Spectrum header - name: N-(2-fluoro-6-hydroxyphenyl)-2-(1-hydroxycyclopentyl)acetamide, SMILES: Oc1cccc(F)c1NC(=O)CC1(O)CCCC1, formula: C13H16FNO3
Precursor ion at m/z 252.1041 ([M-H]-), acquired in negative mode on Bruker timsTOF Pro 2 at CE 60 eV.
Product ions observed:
78.0353 269 C5H4N-
105.0223 600 C6H3NO-
125.0279 23 C6H4FNO-
126.0360 999 C6H5FNO-
Collision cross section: 155.1
